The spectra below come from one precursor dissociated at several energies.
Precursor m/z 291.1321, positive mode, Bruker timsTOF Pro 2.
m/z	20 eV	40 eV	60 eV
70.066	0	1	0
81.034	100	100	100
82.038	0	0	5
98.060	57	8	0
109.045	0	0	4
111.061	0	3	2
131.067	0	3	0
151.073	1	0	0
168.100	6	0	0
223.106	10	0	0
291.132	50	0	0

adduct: [M+H]+
fragments: 223.106 C9H14F3N2O+, 98.060 C5H8NO+, 81.034 C5H5O+
formula: C13H17F3N2O2
smiles: O=C(NCc1ccco1)NC1CCCC(C(F)(F)F)C1
name: 3-[(furan-2-yl)methyl]-1-[3-(trifluoromethyl)cyclohexyl]urea
